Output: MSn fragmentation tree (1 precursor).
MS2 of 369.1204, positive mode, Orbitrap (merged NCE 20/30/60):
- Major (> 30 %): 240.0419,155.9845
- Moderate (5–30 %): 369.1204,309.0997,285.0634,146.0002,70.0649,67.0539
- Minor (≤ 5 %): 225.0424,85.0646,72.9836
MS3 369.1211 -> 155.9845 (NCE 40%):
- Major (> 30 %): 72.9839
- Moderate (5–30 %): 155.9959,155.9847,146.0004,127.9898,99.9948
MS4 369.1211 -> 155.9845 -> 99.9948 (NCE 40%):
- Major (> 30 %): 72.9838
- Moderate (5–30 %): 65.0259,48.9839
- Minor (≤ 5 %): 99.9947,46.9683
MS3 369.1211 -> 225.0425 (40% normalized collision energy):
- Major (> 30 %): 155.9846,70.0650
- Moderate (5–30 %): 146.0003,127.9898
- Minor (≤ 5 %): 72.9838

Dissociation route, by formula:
C17H22ClN2O5+ -(C11H19NO3)-> C6H3ClNO2+ -(C2O2)-> C4H3ClN+
C17H22ClN2O5+ -(C7H12O3)-> C10H10ClN2O2+
Precursor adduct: [M+H]+. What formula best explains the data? C17H21ClN2O5. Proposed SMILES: COC(=O)C1CCCN1C(=O)c1cnc(OC2CCOCC2)c(Cl)c1.
